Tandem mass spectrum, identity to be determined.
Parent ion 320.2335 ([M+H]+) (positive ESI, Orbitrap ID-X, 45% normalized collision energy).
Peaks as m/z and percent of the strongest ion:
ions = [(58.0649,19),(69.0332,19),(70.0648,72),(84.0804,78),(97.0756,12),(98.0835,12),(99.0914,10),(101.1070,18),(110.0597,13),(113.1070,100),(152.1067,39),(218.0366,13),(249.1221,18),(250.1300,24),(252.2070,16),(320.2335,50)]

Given [M+H]+, one obtains M = 320.2335 - 1.0073 = 319.2262 Da.
Q: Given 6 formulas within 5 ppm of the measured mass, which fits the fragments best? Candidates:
C18H29N3O2 +0.8 ppm, 88%
C11H29N9S -1.4 ppm, 69%
C15H30FN3O3 -2.8 ppm, 73%
C13H30ClN7 +3.5 ppm, 69%
C16H34NO3P -4.4 ppm, 44%
The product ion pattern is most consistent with C18H29N3O2 (mass error +0.8 ppm, RDBE 6).
Diagnostic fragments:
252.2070 C14H26N3O+, loss of C4H4O
152.1067 C9H14NO+, loss of C9H16N2O
113.1070 C6H13N2+, loss of C12H17NO2
110.0597 C6H8NO+, loss of C12H22N2O
101.1070 C5H13N2+, loss of C13H17NO2
84.0804 C5H10N+, loss of C13H20N2O2; tetrahydropyridinium (piperidine type)
70.0648 C4H8N+, loss of C14H22N2O2
69.0332 C4H5O+, loss of C14H25N3O
58.0649 C3H8N+, loss of C15H22N2O2
Verdict: CN1CCN(CC#CCOC2CCN(C(=O)C3CC3)CC2)CC1 (formula C18H29N3O2).
